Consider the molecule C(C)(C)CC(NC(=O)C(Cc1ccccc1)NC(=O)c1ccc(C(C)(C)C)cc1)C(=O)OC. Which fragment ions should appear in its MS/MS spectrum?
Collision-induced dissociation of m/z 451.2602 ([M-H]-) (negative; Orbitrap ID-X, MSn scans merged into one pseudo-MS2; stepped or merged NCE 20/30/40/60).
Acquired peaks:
242.1174,100 | 41.9982,41 |
176.1070,36 | 375.2422,13 |
115.0549,12 | 274.1431,12 |
198.1278,9 | 451.2579,8 |
155.0733,8 | 157.0525,8 |
140.0501,7 | 130.0656,4 |
103.0550,4 | 185.0472,4 |
140.0707,3 | 130.0419,3
